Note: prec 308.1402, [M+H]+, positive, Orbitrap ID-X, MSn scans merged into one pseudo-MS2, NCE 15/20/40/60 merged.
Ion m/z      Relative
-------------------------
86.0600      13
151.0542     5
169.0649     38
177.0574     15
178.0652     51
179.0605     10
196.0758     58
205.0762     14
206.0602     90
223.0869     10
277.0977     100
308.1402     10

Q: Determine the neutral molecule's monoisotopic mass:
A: 307.1321
Q: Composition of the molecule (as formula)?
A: C18H17N3O2
Q: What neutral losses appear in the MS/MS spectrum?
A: CH5N (methylamine) to 277.0977
Q: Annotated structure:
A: CNC(=O)CCNC(=O)c1ccccc1-c1ccccc1C#N
